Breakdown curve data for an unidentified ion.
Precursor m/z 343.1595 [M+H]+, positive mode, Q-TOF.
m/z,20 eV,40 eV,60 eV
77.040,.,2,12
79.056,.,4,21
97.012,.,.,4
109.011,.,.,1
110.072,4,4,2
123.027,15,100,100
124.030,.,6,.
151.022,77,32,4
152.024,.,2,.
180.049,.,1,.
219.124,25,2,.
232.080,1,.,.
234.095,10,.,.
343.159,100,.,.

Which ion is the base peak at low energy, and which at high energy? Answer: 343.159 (C18H23N4OS+) and 123.027 (C7H7S+), respectively.
Q: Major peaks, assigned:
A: 219.124 C11H15N4O+, 151.022 C8H7OS+, 123.027 C7H7S+, 79.056 C6H7+
Q: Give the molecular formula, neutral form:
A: C18H22N4OS
Q: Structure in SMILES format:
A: CN(c1cccnn1)C1CCN(C(=O)c2sccc2C2CC2)CC1
